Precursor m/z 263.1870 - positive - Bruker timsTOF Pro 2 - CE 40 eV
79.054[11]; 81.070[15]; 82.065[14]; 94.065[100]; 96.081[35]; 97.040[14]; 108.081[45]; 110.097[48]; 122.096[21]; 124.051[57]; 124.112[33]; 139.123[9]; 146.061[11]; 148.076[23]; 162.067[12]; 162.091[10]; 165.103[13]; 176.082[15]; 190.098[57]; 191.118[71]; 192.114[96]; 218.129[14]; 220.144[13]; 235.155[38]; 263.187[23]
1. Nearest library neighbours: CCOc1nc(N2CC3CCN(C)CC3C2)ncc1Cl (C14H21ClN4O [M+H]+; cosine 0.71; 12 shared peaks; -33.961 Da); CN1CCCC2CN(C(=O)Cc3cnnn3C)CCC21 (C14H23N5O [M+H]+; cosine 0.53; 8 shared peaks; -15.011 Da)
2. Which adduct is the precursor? [M+H]+
3. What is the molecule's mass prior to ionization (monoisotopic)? 262.1794
4. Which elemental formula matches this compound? C14H22N4O
5. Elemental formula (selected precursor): C14H23N4O+
6. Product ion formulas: 235.155 C12H19N4O+, 192.114 C10H14N3O+, 191.118 C11H15N2O+, 190.098 C10H12N3O+, 124.051 C5H6N3O+, 110.097 C7H12N+, 108.081 C7H10N+, 94.065 C6H8N+
7. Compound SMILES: CN1CCC2CN(c3cc(OCC)ncn3)CC2C1
